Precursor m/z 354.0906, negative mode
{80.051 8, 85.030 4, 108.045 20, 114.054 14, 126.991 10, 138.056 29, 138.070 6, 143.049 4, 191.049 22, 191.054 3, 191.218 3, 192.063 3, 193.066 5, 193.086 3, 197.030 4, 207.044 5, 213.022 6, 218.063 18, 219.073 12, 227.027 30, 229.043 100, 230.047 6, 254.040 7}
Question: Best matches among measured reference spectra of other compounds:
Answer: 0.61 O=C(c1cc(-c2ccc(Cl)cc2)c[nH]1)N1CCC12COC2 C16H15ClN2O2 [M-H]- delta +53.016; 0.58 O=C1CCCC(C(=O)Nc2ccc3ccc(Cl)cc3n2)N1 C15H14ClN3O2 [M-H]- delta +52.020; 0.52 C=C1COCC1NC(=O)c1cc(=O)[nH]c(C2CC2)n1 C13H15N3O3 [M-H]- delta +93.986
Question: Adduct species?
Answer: [M-H]-
Question: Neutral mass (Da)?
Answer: 355.0975
Question: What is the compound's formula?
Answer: C20H18ClNO3
Question: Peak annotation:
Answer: 254.040 C15H9ClNO-, 229.043 C14H10ClO-, 227.027 C14H8ClO-, 218.063 C15H8NO-, 193.066 C14H9O-, 108.045 C6H6NO-, 85.030 C4H5O2-, 80.051 C5H6N-
Question: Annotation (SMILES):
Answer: c1cccc(-c2c(CNC(=O)C3CCOC3)oc3ccc(Cl)cc23)c1
Question: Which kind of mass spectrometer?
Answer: Bruker timsTOF Pro 2
Question: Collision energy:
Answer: 60 eV
Question: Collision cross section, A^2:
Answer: 189.5
